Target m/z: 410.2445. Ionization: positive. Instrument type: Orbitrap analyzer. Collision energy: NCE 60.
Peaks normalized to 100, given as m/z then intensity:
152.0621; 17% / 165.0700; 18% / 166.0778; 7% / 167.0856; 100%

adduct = [M+H]+
fragments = 167.0856 C13H11+; 166.0778 C13H10+; 165.0700 C13H9+
formula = C24H31N3O3
groups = carboxylic acid; tertiary amine; urea; benzene ring; piperazine
smiles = CCC(C)C(NC(=O)N1CCN(C(c2ccccc2)c2ccccc2)CC1)C(=O)O
